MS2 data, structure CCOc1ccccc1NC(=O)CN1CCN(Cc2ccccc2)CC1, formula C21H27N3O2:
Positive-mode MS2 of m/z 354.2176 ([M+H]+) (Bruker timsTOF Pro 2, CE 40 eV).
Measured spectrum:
strong (>30%): 91.054 [C7H7+] 189.140 [C12H17N2+] 146.097 [C10H12N+]
medium (5-30%): 70.065 [C4H8N+] 98.084 [C5H10N2+] 97.076 [C5H9N2+] 99.092 [C5H11N2+]
weak (<5%): 105.070 [C8H9+] 160.113 [C11H14N+] 132.082 [C9H10N+] 117.070 [C9H9+]
CCS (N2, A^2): 188.4
